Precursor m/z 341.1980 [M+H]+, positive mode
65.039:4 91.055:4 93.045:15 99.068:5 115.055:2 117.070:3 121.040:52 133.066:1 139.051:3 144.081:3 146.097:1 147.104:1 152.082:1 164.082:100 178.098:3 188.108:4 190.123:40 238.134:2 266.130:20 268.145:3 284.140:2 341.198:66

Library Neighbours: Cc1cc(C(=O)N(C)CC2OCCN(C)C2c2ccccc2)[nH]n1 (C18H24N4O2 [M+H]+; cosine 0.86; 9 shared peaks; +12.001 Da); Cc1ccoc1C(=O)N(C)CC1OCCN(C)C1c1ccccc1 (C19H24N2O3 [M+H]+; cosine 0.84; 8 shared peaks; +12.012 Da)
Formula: C19H24N4O2
Smiles: Cc1ccc(C(=O)N(C)CC2OCCN(C)C2c2ccccc2)nn1
Instrument: Bruker timsTOF Pro 2
Collision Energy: stepped 20/40/60 eV
Ccs: 180.4
